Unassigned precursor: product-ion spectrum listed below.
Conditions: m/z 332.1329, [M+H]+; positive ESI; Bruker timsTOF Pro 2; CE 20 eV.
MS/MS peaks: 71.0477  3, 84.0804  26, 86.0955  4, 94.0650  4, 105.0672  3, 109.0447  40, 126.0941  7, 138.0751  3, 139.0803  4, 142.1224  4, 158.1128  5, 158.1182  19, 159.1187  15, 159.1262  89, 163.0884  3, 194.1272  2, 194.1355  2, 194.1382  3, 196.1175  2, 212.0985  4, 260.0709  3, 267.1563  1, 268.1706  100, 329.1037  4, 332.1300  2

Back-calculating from [M+H]+, 332.1329 - 1.0073 yields a neutral mass of 331.1256 Da.
Only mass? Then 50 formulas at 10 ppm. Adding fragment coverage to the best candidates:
C15H22FNO4S +0.8 ppm, 93%
C9H23FN5O3PS +3.9 ppm, 84%
C12H22N5O2PS +7.4 ppm, 83%
Preferred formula C15H22FNO4S -- +0.8 ppm, RDBE 5, strongest fragment support.
The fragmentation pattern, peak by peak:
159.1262 C8H17NO2+, loss of C7H6FO2S
158.1182 C8H16NO2+, loss of C7H7FO2S
142.1224 C8H16NO+, loss of C7H7FO3S
109.0447 C7H6F+, loss of C8H17NO4S; fluorobenzyl
94.0650 C6H8N+, loss of C9H15FO4S
86.0955 C5H12N+, loss of C10H11FO4S
84.0804 C5H10N+, loss of C10H13FO4S
Possible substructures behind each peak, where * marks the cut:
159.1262 *N1CC(COC)OC(C)(C)C1
158.1182 *N1CC(COC)OC(C)(C)C1
109.0447 *Cc1cccc(F)c1
What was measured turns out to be COCC1CN(S(=O)(=O)Cc2cccc(F)c2)CC(C)(C)O1, i.e. C15H22FNO4S.
Why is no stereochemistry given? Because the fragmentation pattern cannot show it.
